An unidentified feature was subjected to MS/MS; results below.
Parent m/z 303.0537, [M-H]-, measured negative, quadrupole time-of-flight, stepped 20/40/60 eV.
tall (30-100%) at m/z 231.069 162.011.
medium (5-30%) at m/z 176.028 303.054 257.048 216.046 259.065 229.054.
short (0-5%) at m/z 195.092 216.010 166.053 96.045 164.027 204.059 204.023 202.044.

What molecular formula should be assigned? C15H13ClN2O3. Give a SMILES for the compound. C(=O)(O)CN(C(=O)c1ccnc2cc(Cl)ccc12)C1CC1. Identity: 2-[1-(7-chloroquinolin-4-yl)-N-cyclopropylformamido]acetic acid.
